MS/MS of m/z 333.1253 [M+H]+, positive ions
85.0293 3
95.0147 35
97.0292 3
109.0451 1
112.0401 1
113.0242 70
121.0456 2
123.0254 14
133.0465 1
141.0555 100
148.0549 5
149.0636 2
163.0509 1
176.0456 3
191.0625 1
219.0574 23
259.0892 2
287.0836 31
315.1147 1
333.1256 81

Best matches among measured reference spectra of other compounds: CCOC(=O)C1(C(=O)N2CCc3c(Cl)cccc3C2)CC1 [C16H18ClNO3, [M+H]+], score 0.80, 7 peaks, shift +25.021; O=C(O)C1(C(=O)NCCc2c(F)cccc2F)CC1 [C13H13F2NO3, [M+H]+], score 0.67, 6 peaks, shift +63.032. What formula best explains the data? C17H17FN2O4. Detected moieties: ester, amide, benzene ring, aryl fluoride. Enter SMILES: Cc1c(NC(=O)C2(C(=O)OCC)CC2)noc1-c1ccccc1F. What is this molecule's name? ethyl 1-{[5-(2-fluorophenyl)-4-methyl-1,2-oxazol-3-yl]carbamoyl}cyclopropane-1-carboxylate. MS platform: Bruker timsTOF Pro 2. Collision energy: 20/40/60 eV combined. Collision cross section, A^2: 176.9.
